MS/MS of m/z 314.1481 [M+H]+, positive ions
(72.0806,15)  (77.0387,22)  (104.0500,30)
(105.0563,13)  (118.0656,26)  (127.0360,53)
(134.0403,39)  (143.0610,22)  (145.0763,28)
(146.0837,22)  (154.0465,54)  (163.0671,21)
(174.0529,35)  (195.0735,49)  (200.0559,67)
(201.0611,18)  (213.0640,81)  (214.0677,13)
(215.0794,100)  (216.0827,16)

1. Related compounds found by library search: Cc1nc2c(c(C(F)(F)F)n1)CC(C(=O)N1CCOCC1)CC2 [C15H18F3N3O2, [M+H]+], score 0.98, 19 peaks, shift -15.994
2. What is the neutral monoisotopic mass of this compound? 313.1402
3. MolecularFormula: C15H18F3N3O
4. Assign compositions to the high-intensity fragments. 215.0794 C10H10F3N2+; 213.0640 C10H8F3N2+; 200.0559 C9H7F3N2+; 174.0529 C8H7F3N+; 154.0465 C8H6F2N+; 145.0763 C9H9N2+; 118.0656 C8H8N+; 104.0500 C7H6N+
5. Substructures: amide; pyrrolidine; pyrimidine; trifluoromethyl
6. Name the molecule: 2-methyl-6-(pyrrolidine-1-carbonyl)-4-(trifluoromethyl)-5,6,7,8-tetrahydroquinazoline
7. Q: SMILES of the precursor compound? Cc1nc2c(c(C(F)(F)F)n1)CC(C(=O)N1CCCC1)CC2
8. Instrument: Bruker timsTOF Pro 2
9. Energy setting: 60 eV
10. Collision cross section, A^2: 168.5
